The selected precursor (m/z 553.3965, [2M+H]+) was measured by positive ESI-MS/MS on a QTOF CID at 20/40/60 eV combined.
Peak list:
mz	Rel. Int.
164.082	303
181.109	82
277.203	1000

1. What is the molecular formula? C15H24N4O
2. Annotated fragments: 277.203 C15H25N4O+; 181.109 C8H13N4O+; 164.082 C8H10N3O+
3. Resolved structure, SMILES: CC1CCC(NC(=O)c2cc(C3CCNC3)n[nH]2)CC1
4. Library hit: 3-(pyrrolidin-3-yl)-N-[(1r,4r)-4-methylcyclohexyl]-1H-pyrazole-5-carboxamide
